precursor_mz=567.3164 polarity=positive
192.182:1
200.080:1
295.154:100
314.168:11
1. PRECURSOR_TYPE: [2M+Na]+
2. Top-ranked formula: C15H20N4O
3. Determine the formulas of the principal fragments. 295.154 C15H20N4NaO+
4. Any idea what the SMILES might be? Cc1ccn(C)c1C(=O)Nc1cc(C2CCCC2)[nH]n1
5. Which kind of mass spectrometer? Bruker timsTOF Pro 2
6. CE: 20/40/60 eV combined
7. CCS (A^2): 235.3
